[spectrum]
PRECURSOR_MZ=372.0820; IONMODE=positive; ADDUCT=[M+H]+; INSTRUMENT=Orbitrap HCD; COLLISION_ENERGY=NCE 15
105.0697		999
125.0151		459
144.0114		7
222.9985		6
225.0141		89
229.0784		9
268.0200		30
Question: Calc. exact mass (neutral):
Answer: 371.0747
Question: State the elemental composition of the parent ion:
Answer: C20H19ClNO2S+
Question: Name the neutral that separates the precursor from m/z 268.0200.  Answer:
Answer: C8H8
Question: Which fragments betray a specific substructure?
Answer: 125.0151 = chlorobenzyl
Question: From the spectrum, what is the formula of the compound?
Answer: C20H18ClNO2S
Question: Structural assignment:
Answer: CC(NC(=O)c1sccc1OCc1ccc(Cl)cc1)c1ccccc1
